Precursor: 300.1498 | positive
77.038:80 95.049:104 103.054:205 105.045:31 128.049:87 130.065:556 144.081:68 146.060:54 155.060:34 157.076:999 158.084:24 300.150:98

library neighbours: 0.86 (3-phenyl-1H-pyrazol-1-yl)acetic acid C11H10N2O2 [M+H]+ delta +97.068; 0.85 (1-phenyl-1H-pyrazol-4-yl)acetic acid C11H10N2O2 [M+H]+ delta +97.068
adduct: [M+H]+
neutral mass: 299.1422
formula: C20H17N3
rdbe: 14
smiles: c1ccc2nc(CNCc3ccc4ccccc4n3)ccc2c1
name: bis(quinolylmethyl)amine
instrument: Orbitrap ID-X, MSn scans merged into one pseudo-MS2
collision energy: stepped or merged NCE 20/30/40/60
